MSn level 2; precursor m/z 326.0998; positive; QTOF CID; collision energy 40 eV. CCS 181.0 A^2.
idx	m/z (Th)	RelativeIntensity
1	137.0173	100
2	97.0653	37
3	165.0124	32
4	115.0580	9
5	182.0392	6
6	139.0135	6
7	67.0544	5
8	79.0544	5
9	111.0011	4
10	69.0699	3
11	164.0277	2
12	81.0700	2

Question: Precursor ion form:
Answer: [M+H]+
Question: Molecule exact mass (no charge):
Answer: 325.0919
Question: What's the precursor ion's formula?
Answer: C14H20N3O2S2+
Question: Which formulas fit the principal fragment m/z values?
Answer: 182.0392 C7H8N3OS+, 165.0124 C7H5N2OS+, 137.0173 C6H5N2S+, 115.0580 C6H11S+, 97.0653 C6H9O+, 79.0544 C6H7+, 69.0699 C5H9+, 67.0544 C5H7+
Question: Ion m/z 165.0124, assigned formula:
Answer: C7H5N2OS+
Question: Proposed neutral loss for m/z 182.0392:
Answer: C7H12OS
Question: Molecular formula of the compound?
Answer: C14H19N3O2S2
Question: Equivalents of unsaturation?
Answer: 7
Question: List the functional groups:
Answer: amide, thioether, imidazole, thiazole
Question: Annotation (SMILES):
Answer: CSC1(CNC(=O)Cc2cn3ccsc3n2)CCOCC1
